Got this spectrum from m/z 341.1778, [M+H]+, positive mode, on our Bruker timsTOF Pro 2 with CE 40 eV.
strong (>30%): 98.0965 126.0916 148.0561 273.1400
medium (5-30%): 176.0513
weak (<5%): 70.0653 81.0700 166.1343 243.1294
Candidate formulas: C19H21FN4O (+1.7 ppm), C11H22F6N4O (+2.2 ppm), C11H28N6O2S2 (-2.9 ppm), C15H29FO5S (-4.3 ppm); 43 CHNOPSFCl formulas within 10 ppm. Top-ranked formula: C19H21FN4O. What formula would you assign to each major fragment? 273.1400 C16H18FN2O+; 176.0513 C10H7FNO+; 148.0561 C9H7FN+; 126.0916 C7H12NO+; 98.0965 C6H12N+. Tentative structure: O=C(Cc1c[nH]c2cc(F)ccc12)N1CCCCC1Cn1cccn1. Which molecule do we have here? 2-(6-fluoro-1H-indol-3-yl)-1-{2-[(1H-pyrazol-1-yl)methyl]piperidin-1-yl}ethan-1-one.
